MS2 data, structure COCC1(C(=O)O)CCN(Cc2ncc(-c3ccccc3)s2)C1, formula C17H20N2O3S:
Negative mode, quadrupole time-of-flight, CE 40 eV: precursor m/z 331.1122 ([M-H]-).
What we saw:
160.023 100
116.049 14
162.038 13
174.038 13
255.093 10
106.065 10
161.042 4
Ion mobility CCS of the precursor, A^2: 254.7
